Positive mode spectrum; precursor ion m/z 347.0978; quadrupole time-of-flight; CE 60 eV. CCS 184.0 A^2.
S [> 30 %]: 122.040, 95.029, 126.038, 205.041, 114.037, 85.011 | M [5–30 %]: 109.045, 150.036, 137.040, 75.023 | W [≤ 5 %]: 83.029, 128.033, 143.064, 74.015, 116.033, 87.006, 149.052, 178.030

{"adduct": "[M+H]+", "formula": "C16H15FN4O2S", "fragments": "205.041 C10H6FN2O2+, 126.038 C6H8NS+, 114.037 C5H8NS+, 109.045 C7H6F+, 95.029 C6H4F+, 75.023 C6H3+", "diagnostic_ions": "109.045 = fluorobenzyl", "rdbe": "11", "groups": "amide, benzene ring, pyrazole, thiazole, aryl fluoride", "smiles": "Cc1nc(CCNC(=O)c2nn(-c3ccc(F)cc3)cc2O)cs1"}
